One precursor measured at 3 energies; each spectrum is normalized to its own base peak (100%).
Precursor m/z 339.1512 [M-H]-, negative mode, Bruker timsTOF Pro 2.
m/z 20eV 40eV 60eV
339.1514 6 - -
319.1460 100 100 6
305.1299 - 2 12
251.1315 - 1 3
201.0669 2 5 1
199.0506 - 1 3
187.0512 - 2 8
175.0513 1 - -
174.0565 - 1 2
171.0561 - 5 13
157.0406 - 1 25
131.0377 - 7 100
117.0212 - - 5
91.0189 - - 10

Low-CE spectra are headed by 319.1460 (C20H19N2O2-); high-CE spectra are headed by 131.0377 (C8H5NO-).
{"fragments": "319.1460 C20H19N2O2-; 305.1299 C19H17N2O2-; 171.0561 C10H7N2O-; 157.0406 C9H5N2O-; 131.0377 C8H5NO-", "formula": "C20H21FN2O2", "smiles": "C(C)(=O)Nc1cc(C(=O)N2CCC(c3ccccc3C)C2)ccc1F", "name": "N-{2-fluoro-5-[3-(2-methylphenyl)pyrrolidine-1-carbonyl]phenyl}acetamide"}
